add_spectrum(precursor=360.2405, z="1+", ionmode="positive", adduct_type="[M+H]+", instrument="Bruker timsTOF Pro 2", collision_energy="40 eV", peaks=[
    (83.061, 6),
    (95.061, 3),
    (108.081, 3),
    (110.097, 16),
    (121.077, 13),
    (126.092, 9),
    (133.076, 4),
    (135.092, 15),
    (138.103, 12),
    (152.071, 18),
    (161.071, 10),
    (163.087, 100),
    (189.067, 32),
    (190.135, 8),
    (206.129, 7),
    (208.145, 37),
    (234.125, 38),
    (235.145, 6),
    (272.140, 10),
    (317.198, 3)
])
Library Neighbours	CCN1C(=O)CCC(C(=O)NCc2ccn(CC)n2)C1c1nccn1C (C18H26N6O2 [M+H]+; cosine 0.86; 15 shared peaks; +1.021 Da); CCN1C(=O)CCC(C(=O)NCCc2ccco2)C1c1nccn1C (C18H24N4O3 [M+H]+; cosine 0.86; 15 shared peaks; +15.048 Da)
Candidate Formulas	C19H29N5O2 (+3.1 ppm), C13H31F2N5O4 (-3.3 ppm), C16H30F5N3 (-7.7 ppm); 18 CHNOPSFCl formulas within 10 ppm
Formula	C19H29N5O2
Fragments	234.125 C12H16N3O2+, 208.145 C11H18N3O+, 189.067 C10H9N2O2+, 163.087 C9H11N2O+, 152.071 C8H10NO2+, 135.092 C8H11N2+, 121.077 C7H9N2+, 110.097 C7H12N+
Smiles	CCN1C(=O)CCC(C(=O)NCC2=CCN(C)CC2)C1c1nccn1C
